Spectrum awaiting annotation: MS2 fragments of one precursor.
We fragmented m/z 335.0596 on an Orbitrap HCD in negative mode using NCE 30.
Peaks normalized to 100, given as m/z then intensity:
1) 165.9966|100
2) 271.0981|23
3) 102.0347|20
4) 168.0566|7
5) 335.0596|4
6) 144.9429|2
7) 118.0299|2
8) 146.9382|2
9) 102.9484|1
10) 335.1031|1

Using [M-H]-, the arithmetic 335.0596 + 1.0073 gives 336.0669 Da for M.
Of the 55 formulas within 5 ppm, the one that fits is C17H12N4O2S (-3.6 ppm, RDBE 14).
Taking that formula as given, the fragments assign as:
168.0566 C10H6N3-, loss of C7H5NO2S
165.9966 C7H4NO2S-, loss of C10H7N3
102.0347 C7H4N-, loss of C10H7N3O2S
Fragment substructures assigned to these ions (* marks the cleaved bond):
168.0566 *Nc1ccc(C)c2c(C#N)c[nH]c12
165.9966 *S(=O)(=O)c1cccc(C#N)c1
102.0347 *c1cccc(C#N)c1
Chemical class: Benzene and substituted derivatives / Sulfanilides
The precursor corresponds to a C17H12N4O2S species with structure N#Cc1c[nH]c2c(NS(=O)(=O)c3cccc(C#N)c3)ccc(C)c12.
